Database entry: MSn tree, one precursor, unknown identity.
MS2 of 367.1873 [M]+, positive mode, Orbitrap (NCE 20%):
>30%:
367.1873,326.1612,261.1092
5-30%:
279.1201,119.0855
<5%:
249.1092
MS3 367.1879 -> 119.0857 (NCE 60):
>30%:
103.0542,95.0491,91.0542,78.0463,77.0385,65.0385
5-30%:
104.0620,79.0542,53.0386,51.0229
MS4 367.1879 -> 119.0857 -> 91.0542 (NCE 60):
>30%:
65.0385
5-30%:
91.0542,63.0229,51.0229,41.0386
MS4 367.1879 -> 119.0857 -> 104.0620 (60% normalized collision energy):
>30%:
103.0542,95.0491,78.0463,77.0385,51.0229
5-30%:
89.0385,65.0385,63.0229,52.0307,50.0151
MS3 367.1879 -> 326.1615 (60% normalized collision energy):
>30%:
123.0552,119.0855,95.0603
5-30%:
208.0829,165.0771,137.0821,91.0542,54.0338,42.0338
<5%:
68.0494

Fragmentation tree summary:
C19H23N6O2+ -(C10H12N6O2)-> C9H11+ -(C2H4)-> C7H7+
C19H23N6O2+ -(C10H12N6O2)-> C9H11+ -(CH3)-> C8H8+
C19H23N6O2+ -(C2H3N)-> C17H20N5O2+
FORMULA: C19H23N6O2+
SMILES: CC1=NNC2=[N+](C1C)C1C(=O)N(Cc3cc(C)ccc3C)C(=O)N(C)C1=N2
